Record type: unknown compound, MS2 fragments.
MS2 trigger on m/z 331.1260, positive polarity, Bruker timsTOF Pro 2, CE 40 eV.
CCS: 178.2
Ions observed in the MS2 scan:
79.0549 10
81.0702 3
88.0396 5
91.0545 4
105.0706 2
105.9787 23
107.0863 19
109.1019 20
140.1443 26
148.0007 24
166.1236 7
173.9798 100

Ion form [M+H]+; neutral M computed as 331.1260 - 1.0073 = 330.1187.
We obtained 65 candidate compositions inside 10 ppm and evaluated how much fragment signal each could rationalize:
C13H22N4O2S2 +0.9 ppm, 100%
C9H18F3N6O2P +1.9 ppm, 100%
C12H18N4O7 +3.6 ppm, 100%
The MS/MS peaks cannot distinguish C13H22N4O2S2 from C12H18N4O7. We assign C13H22N4O2S2 (+0.9 ppm error, RDBE 5).
Taking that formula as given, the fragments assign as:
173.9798 C4H4N3OS2+, loss of C9H19NO
148.0007 C3H6N3S2+, loss of C10H17NO2
140.1443 C9H18N+, loss of C4H5N3O2S2
109.1019 C8H13+, loss of C5H10N4O2S2
107.0863 C8H11+, loss of C5H12N4O2S2
Structure: CSc1nsc(NC(=O)N(C)CC2(O)CCCCCC2)n1 (C13H22N4O2S2).
